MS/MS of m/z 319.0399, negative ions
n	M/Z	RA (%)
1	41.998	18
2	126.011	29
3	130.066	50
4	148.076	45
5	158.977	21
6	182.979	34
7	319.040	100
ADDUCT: [M-H]-
NEUTRAL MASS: 320.0483
FORMULA: C16H14Cl2N2O
FRAGMENTS: 148.076 C9H10NO-, 130.066 C9H8N-, 41.998 CNO-
SMILES: O=C(CCc1ccccc1)NN=Cc1cccc(Cl)c1Cl
NAME: N'-(2,3-dichlorobenzylidene)-3-phenylpropanohydrazide
INSTRUMENT: Orbitrap ID-X
COLLISION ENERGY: NCE 30
